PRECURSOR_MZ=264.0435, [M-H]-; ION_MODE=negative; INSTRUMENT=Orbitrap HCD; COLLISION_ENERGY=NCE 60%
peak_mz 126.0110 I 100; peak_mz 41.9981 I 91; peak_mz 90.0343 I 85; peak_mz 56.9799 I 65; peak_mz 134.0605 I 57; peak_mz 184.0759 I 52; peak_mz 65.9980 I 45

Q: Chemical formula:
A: C13H12ClNO3
Q: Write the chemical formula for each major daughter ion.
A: 184.0759 C12H10NO-, 134.0605 C8H8NO-, 126.0110 C6H5ClN-, 90.0343 C6H4N-, 41.9981 CNO-
Q: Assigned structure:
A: O=C(O)c1ccc(NC(=O)C2CC=CC2)cc1Cl
